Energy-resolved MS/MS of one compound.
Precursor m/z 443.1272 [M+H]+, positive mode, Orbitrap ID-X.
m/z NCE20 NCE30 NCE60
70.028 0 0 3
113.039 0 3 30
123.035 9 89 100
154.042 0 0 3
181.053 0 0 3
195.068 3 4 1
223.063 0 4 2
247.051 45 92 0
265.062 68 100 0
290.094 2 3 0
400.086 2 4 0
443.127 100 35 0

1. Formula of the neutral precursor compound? C22H20ClFN4O3
2. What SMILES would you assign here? c1(Cl)cccc(N2CCN(C(=O)c3nn(-c4ccc(F)cc4)c(=O)cc3OC)CC2)c1
